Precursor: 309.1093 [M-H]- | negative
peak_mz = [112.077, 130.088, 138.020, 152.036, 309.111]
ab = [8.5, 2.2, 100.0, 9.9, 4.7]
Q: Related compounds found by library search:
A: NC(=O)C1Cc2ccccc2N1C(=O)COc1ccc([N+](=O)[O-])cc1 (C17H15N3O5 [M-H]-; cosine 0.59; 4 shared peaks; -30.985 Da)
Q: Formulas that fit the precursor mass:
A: C14H18N2O6 (+0.3 ppm), C9H19ClN6O4 (+3.0 ppm), C15H16F6 (+3.1 ppm), C17H17F3O2 (-4.8 ppm); 22 CHNOPSFCl formulas within 5 ppm
Q: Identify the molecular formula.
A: C14H18N2O6
Q: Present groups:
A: carboxylic acid, amide, nitro, benzene ring
Q: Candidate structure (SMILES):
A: c1cc(OCC(=O)NC(C)(C)CCC(=O)O)ccc1[N+](=O)[O-]
Q: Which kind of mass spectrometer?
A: Orbitrap ID-X
Q: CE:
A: NCE 30
